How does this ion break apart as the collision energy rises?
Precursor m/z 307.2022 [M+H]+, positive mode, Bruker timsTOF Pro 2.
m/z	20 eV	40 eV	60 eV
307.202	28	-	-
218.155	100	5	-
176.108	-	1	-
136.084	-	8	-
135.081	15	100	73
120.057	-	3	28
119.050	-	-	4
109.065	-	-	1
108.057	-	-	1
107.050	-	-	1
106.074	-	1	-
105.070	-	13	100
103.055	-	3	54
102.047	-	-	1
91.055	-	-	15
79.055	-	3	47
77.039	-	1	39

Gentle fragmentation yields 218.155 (C14H20NO+) as the main ion, while stronger fragmentation makes 105.070 (C8H9+) the main ion.
Question: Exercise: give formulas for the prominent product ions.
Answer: 218.155 C14H20NO+, 135.081 C9H11O+, 120.057 C8H8O+, 105.070 C8H9+, 103.055 C8H7+, 91.055 C7H7+, 79.055 C6H7+, 77.039 C6H5+
Question: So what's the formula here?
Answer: C17H26N2O3
Question: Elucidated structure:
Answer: OC(=O)CN(C)C1CCN(CCc2ccc(OC)cc2)CC1
Question: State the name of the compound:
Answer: 2-({1-[2-(4-methoxyphenyl)ethyl]piperidin-4-yl}(methyl)amino)acetic acid
